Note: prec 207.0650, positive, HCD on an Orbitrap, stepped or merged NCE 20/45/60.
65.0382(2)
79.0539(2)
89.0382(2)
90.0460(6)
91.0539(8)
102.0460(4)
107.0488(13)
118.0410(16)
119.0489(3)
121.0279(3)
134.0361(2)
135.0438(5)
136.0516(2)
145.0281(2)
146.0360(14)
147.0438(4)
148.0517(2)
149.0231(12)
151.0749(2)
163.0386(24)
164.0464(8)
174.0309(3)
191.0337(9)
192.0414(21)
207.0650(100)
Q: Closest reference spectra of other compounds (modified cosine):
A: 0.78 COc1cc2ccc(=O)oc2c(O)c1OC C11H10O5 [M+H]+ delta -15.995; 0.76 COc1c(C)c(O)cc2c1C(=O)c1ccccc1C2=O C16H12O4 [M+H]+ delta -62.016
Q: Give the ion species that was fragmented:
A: [M+H]+
Q: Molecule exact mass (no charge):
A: 206.0579
Q: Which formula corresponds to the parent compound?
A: C11H10O4
Q: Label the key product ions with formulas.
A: 192.0414 C10H8O4+; 163.0386 C9H7O3+; 118.0410 C8H6O+
Q: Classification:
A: Phenylpropanoids and polyketides > Coumarins and derivatives
Q: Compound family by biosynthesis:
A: Shikimates and Phenylpropanoids > Coumarins > Simple coumarins
Q: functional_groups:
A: methoxy, benzene ring
Q: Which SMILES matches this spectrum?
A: COc1ccc2ccc(=O)oc2c1OC
Q: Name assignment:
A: 7,8-Dimethoxycoumarin
